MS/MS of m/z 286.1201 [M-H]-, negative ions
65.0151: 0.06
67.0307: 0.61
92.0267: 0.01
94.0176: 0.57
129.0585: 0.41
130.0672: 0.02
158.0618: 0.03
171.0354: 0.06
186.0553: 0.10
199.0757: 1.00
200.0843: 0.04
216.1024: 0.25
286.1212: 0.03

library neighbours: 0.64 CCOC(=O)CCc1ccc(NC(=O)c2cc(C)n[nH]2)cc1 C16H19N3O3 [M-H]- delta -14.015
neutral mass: 287.1270
formula: C15H17N3O3
smiles: COC(=O)C(C)Cc1ccc(NC(=O)c2cc[nH]n2)cc1
instrument: Bruker timsTOF Pro 2
collision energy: 40 eV
ccs: 176.4
